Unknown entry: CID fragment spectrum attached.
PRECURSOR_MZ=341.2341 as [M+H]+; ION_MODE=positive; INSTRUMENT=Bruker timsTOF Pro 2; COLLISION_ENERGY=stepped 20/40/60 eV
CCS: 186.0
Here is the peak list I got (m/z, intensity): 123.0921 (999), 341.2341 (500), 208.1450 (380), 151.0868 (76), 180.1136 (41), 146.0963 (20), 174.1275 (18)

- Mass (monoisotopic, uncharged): 340.2263
- Any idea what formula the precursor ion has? C20H29N4O+
- Exercise: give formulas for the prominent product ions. 208.1450 C11H18N3O+, 180.1136 C9H14N3O+, 151.0868 C8H11N2O+, 123.0921 C7H11N2+
- Deduce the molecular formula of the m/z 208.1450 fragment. C11H18N3O+
- What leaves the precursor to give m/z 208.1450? C9H11N
- Which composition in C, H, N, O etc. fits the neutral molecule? C20H28N4O
- Ring/double-bond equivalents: 9
- Structural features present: amide; tertiary amine; benzene ring; pyrazole
- Assigned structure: Cc1nn(C)c(C)c1CC(=O)NCCCN1CCc2ccccc2C1
- So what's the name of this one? N-[3-(1,2,3,4-tetrahydroisoquinolin-2-yl)propyl]-2-(1,3,5-trimethyl-1H-pyrazol-4-yl)acetamide
